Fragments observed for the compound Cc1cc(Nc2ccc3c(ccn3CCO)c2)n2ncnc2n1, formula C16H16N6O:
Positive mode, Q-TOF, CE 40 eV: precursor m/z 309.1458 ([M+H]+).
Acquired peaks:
strong (>30%): 109.052 225.103 277.120 [C15H13N6+] 309.147 [C16H17N6O+]
medium (5-30%): 129.058 [C9H7N+] 160.077 [C10H10NO+] 200.095 222.093 237.103 249.113 250.108 263.105 [C14H11N6+] 264.114 282.136 291.136 [C16H15N6+]
Ion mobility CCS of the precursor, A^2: 177.7
